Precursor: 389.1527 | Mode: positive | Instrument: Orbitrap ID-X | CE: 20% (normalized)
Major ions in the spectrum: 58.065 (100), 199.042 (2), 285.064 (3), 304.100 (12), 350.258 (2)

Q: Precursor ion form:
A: [M+H]+
Q: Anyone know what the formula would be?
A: C20H24N2O4S
Q: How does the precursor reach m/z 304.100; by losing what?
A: C4H7NO
Q: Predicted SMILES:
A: COc1c(C)cc(S(=O)(=O)Nc2ccc(CC(=O)NC3CC3)cc2)cc1C
